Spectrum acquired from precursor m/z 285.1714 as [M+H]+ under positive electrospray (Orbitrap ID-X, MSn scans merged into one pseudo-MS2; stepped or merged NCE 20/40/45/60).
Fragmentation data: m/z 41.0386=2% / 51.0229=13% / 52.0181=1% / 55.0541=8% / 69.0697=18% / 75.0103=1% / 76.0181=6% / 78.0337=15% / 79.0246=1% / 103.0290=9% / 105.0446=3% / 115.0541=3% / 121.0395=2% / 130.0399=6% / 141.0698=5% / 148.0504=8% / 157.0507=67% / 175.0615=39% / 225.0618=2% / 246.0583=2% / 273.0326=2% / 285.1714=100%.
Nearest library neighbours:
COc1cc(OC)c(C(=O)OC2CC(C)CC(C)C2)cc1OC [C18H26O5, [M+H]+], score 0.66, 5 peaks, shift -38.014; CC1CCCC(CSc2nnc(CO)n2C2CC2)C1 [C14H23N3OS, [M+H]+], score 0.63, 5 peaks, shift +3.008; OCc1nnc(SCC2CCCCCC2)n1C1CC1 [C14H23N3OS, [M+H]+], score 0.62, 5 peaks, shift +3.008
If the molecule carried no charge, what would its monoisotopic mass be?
284.1637
Candidate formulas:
C16H20N4O (+1.5 ppm), C8H24N6O3S (+3.7 ppm), C15H25ClN2O (-5.0 ppm); 8 CHNOPSFCl formulas within 5 ppm
What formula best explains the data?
C16H20N4O
Can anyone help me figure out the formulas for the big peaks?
175.0615 C8H7N4O+, 157.0507 C8H5N4+, 148.0504 C7H6N3O+, 130.0399 C7H4N3+, 69.0697 C5H9+, 55.0541 C4H7+
Compound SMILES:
c1c(CO)n(CCC2CCCCC2)c2nc(C#N)ncc12
